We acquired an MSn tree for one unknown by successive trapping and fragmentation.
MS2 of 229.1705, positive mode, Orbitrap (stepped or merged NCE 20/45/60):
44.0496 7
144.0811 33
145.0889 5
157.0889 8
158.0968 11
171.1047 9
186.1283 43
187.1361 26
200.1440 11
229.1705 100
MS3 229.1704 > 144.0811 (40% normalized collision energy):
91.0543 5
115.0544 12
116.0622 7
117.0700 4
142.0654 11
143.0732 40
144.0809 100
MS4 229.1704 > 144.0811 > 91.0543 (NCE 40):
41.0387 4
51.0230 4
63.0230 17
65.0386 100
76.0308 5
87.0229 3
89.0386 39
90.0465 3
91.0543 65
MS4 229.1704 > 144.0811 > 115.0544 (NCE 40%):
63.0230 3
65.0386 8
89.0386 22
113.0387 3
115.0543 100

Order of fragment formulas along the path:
C15H21N2+ -(C5H11N)-> C10H10N+ -(C3H3N)-> C7H7+
C15H21N2+ -(C5H11N)-> C10H10N+ -(CH3N)-> C9H7+
Identify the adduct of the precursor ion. [M+H]+. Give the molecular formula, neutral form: C15H20N2. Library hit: Vabicaserin. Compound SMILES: c1cc2c3c(c1)C1CCCC1CN3CCNC2.
